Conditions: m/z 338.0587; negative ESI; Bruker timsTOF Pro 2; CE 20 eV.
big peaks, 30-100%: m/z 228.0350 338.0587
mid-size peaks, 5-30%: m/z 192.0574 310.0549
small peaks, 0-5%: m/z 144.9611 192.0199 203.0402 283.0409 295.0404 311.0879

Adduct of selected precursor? [M-H]-
Exact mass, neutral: 339.0654
PRECURSOR_FORMULA: C14H14Cl2N5O-
Fragment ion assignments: 228.0350 C11H12Cl2N-
What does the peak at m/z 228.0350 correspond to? C11H12Cl2N-
What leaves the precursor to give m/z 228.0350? C3H2N4O
Give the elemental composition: C14H15Cl2N5O
Ring/double-bond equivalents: 9
Key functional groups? amide; benzene ring; piperidine; aryl chloride
Assigned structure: O=C(Cn1cnnn1)N1CCC(c2ccc(Cl)cc2Cl)CC1
